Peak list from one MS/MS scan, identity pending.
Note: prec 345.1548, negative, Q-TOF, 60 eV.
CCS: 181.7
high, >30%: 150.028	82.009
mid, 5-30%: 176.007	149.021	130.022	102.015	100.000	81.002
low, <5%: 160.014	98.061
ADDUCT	[M-H]-
NEUTRAL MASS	346.1617
PRECURSOR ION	C15H20F3N4O2-
FRAGMENTS	176.007 C5HF3N3O-; 150.028 C4H3F3N3-; 130.022 C4H2F2N3-; 102.015 C4H2F2N-; 100.000 C4F2N-; 98.061 C5H8NO-
FORMULA	C15H21F3N4O2
RDBE	6
GROUPS	amide; lactam; pyrazole; trifluoromethyl
SMILES	N1(C(CC(C)C)C(=O)Nc2cc(C(F)(F)F)n[nH]2)CCCCC1=O
